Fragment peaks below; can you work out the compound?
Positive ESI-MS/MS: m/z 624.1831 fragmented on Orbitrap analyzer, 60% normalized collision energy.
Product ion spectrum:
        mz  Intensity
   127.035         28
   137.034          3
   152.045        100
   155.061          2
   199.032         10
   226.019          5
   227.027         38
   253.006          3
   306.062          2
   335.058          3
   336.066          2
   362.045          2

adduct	[M+H]+
formula	C29H27F2N7O5S
smiles	CONC(=O)Nc1ccc(-c2sc3c(c2CN(C)C)c(=O)n(-c2ccc(OC)nn2)c(=O)n3Cc2c(F)cccc2F)cc1
name	Relugolix
